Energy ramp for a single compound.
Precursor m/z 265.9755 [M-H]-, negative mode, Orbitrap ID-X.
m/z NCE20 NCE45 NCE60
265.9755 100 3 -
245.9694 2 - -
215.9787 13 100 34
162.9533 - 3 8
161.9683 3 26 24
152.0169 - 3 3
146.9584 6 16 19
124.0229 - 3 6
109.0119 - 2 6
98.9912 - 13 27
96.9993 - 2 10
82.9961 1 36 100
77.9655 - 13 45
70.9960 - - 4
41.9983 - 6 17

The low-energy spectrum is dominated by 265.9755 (C8H6F2NO3S2-), the high-energy spectrum by 82.9961 (C4H3S-).
Q: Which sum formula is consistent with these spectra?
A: C8H7F2NO3S2
Q: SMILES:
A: c1(S(=O)(=O)NC(=O)C2CC2(F)F)cccs1
